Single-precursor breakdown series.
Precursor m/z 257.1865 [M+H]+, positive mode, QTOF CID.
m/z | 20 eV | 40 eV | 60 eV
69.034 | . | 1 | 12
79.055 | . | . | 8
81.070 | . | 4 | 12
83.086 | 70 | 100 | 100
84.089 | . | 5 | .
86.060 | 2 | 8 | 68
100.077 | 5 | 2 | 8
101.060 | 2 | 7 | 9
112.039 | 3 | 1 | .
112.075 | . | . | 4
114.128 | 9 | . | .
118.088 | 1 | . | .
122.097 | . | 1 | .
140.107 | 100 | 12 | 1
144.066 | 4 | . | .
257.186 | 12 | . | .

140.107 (C8H14NO+) rules the low-energy spectrum, and 83.086 (C6H11+) rules the high-energy one.
Q: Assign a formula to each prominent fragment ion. 140.107 C8H14NO+; 86.060 C4H8NO+; 83.086 C6H11+; 81.070 C6H9+; 69.034 C4H5O+. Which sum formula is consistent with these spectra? C13H24N2O3. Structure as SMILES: N(C)(C(=O)NCCCC(=O)OC)C1CCCCC1.
